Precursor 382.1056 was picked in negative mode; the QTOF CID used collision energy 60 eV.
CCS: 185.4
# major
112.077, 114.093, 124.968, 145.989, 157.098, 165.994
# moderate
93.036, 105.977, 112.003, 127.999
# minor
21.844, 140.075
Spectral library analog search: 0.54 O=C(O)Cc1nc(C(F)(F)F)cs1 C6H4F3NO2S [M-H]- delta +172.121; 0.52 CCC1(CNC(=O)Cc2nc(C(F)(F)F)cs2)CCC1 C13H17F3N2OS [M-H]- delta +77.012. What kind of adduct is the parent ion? [M+HCOO]-. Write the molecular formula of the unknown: C13H18F3N3O2S. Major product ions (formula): 165.994 C5H3F3NS-, 114.093 C6H12NO-, 112.077 C6H10NO-. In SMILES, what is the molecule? O=C(NCCc1nc(C(F)(F)F)cs1)NC1CCCCC1O. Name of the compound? 1-(2-hydroxycyclohexyl)-3-{2-[4-(trifluoromethyl)-1,3-thiazol-2-yl]ethyl}urea.
